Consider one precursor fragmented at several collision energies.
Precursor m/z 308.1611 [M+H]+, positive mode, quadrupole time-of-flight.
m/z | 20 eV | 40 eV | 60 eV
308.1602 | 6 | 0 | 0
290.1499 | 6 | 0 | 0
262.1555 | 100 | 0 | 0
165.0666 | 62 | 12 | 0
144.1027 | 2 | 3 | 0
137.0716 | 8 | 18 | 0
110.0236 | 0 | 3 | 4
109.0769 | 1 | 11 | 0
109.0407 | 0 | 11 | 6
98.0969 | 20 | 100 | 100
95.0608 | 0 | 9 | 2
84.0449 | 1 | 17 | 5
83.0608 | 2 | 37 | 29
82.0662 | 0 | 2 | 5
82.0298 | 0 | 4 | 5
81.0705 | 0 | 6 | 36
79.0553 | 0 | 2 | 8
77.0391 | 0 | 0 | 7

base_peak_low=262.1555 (C14H20N3O2+); base_peak_high=98.0969 (C6H12N+)
Q: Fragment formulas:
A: 262.1555 C14H20N3O2+, 165.0666 C8H9N2O2+, 137.0716 C7H9N2O+, 109.0769 C6H9N2+, 109.0407 C5H5N2O+, 98.0969 C6H12N+, 84.0449 C4H6NO+, 83.0608 C4H7N2+
Q: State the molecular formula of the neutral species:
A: C15H21N3O4
Q: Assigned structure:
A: C(=O)(CCc1nc(C2CC2)no1)NC1(C(=O)O)CCCCC1
